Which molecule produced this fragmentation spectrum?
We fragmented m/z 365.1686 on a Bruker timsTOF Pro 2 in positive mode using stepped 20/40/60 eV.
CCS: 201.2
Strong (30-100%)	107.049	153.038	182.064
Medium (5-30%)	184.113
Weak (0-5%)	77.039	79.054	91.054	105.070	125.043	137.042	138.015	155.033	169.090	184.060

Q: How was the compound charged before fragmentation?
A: [M+H]+
Q: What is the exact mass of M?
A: 364.1609
Q: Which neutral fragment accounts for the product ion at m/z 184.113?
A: C9H11NOS
Q: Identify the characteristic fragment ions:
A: 77.039 = phenyl
Q: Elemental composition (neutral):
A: C22H24N2OS
Q: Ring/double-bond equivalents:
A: 12
Q: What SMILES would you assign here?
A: Cc1[nH]c2ccccc2c1C1=CCN(Cc2ccc(S(C)=O)cc2)CC1
